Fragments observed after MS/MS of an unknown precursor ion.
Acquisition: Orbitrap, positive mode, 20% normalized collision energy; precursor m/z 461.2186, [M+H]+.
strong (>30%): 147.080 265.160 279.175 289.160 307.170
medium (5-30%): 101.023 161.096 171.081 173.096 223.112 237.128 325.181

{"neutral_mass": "460.2097", "precursor_ion": "C25H33O8+", "fragments": "307.170 C21H23O2+; 289.160 C21H21O+; 279.175 C20H23O+; 265.160 C19H21O+; 147.080 C10H11O+", "formula": "C25H32O8", "rdbe": "10", "class": "Lipids and lipid-like molecules > Steroids and steroid derivatives > Pregnane steroids", "groups": "carboxylic acid; ester; ketone; alcohol; steroid-type tetracycle", "smiles": "CC12C=CC(=O)C=C1CCC1C2C(O)CC2(C)C1CCC2(O)C(=O)COC(=O)CCC(=O)O", "name": "Prednisolone hemisuccinate"}
